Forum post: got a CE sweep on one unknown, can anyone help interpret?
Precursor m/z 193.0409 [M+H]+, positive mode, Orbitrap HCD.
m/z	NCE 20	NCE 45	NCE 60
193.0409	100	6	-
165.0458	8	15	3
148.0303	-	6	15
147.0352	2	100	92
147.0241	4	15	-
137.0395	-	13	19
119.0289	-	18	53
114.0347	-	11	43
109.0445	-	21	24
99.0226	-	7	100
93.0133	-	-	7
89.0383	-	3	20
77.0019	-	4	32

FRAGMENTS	165.0458 C8H6FN2O+, 147.0352 C8H4FN2+, 109.0445 C7H6F+
FORMULA	C9H5FN2O2
SMILES	O=C(O)c1cc2ccc(F)cc2nn1
